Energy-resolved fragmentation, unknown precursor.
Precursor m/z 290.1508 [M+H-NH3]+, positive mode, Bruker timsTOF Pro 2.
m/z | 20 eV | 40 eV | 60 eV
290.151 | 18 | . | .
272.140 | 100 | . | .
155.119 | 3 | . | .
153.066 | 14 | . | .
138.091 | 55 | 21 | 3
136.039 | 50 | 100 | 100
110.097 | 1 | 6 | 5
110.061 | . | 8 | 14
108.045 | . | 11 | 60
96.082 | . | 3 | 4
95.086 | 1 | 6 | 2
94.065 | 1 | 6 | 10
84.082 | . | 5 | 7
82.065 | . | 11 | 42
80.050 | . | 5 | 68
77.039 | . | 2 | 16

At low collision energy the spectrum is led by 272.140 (C15H18N3O2+); at high energy, 136.039 (C7H6NO2+) takes over.
{"formula": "C15H22N4O3", "smiles": "O=C(NCC1CCCO1)NC(C)c1ccc(NC(N)=O)cc1"}
